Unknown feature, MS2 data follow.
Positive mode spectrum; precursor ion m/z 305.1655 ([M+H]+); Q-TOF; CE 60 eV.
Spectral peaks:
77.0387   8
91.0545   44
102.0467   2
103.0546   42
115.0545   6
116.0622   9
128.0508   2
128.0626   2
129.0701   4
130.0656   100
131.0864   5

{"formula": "C20H20N2O", "smiles": "O=C(Cc1c[nH]c2ccccc12)NC1(c2ccccc2)CCC1"}
